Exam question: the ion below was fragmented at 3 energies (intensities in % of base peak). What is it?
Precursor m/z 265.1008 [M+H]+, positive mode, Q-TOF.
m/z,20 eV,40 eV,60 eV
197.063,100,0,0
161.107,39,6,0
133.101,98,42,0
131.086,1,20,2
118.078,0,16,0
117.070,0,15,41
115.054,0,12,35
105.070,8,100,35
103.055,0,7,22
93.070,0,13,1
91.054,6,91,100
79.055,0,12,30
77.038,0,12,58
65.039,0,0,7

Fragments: 197.063 C10H13O2S+; 133.101 C10H13+; 131.086 C10H11+; 118.078 C9H10+; 117.070 C9H9+; 115.054 C9H7+; 79.055 C6H7+; 77.038 C6H5+
Formula: C13H16N2O2S
Smiles: CC(C)(C)c1ccc(S(=O)(=O)n2cccn2)cc1
Name: 1-(4-tert-butylbenzenesulfonyl)-1H-pyrazole
